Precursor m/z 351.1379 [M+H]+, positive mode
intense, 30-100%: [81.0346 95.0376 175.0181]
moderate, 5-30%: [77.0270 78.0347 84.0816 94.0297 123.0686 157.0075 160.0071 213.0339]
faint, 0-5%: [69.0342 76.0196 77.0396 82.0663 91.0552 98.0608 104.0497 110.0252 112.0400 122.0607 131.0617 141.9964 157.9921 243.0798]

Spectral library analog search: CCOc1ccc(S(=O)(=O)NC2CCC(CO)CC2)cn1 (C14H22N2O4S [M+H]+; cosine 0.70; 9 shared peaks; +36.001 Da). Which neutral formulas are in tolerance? C9H24ClFN6O3S (+0.9 ppm), C17H22N2O4S (+1.7 ppm), C11H23N6O3PS (+4.6 ppm), C13H22N2O9 (-5.4 ppm); 83 CHNOPSFCl formulas within 10 ppm. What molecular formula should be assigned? C17H22N2O4S. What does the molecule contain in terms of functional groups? sulfonamide, pyridine, furan. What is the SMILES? CCOc1ccc(S(=O)(=O)N(Cc2ccco2)C2CCCC2)cn1. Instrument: Bruker timsTOF Pro 2. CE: 60 eV. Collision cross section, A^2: 179.7.
